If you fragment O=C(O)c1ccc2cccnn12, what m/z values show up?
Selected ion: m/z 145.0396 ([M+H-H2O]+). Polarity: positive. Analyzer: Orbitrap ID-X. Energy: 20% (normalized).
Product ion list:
[
	90.0335, 27
	117.0444, 93 C7H5N2+
	133.0394, 25 C7H5N2O+
	145.0395, 1000 C8H5N2O+
]
